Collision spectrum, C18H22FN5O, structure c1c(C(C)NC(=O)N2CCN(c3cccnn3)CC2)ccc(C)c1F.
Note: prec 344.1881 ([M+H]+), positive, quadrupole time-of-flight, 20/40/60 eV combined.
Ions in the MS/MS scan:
minor, 0-5%: 135.062 [C9H8F+]	163.062 [C7H7N4O+]	109.046 [C7H6F+]	120.056	95.061 [C5H7N2+] | intermediate, 5-30%: 344.189 [C18H23FN5O+]	191.093 [C9H11N4O+]	148.088	115.055 [C9H7+]	117.071	91.055	96.057 | dominant, 30-100%: 165.114	137.077 [C9H10F+]	208.120 [C9H14N5O+]	122.072
CCS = 171.7
